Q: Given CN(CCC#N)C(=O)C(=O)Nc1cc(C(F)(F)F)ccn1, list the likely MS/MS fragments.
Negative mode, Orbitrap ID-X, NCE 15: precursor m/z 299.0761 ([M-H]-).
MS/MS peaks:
(137.0357 29.5), (161.0334 15.6), (175.0490 10.7), (246.0498 100.0), (299.0771 8.2)
